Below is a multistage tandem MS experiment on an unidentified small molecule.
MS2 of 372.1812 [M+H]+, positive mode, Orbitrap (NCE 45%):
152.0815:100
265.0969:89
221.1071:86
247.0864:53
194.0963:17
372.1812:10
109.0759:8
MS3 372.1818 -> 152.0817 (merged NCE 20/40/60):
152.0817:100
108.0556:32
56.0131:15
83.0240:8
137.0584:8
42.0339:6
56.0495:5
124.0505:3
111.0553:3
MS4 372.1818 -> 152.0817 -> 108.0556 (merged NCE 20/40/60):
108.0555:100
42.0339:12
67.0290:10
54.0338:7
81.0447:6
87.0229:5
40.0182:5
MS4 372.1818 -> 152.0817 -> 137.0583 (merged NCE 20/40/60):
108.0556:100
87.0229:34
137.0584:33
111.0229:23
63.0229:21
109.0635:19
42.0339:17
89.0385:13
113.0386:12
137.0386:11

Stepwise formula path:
C22H22N5O+ -(C15H12N2)-> C7H10N3O+ -(C2H4O)-> C5H6N3+
C22H22N5O+ -(C15H12N2)-> C7H10N3O+ -(CH3)-> C6H7N3O+
Formula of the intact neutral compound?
C22H21N5O
Translate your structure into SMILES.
c1ccc(-c2cc(C(=O)Nc3c(CC)ncn3C)nn2-c2ccccc2)cc1
